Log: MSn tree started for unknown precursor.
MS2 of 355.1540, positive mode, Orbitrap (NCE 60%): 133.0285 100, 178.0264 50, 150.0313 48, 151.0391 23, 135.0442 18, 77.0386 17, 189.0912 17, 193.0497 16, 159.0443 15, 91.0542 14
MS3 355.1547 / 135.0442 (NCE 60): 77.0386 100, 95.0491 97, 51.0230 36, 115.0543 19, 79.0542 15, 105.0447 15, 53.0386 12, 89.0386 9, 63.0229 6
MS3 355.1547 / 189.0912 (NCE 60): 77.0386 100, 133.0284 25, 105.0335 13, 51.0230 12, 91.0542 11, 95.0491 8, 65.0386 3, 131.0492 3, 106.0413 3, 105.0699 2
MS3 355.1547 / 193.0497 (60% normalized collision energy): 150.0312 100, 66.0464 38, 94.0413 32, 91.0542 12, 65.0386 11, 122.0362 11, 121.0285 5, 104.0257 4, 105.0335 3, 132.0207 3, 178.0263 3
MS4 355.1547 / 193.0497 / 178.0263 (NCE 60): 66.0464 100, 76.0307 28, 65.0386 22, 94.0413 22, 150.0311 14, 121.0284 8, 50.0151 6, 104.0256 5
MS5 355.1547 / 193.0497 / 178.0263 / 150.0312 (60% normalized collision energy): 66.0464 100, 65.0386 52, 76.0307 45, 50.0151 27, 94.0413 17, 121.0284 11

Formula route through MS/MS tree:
C21H23O5+, minus C13H16O3 gives C8H7O2+
C21H23O5+, minus C9H10O3 gives C12H13O2+
C21H23O5+, minus C11H14O gives C10H9O4+, minus CH3 gives C9H6O4+, minus CO gives C8H6O3+
Which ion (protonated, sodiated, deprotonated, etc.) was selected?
[M+H]+
Empirical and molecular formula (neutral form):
C21H22O5
Q: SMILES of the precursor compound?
COc1c(C=CC(=O)c2ccc(O)c(CC=C(C)C)c2)ccc(O)c1O
Name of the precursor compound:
Licochalcone D
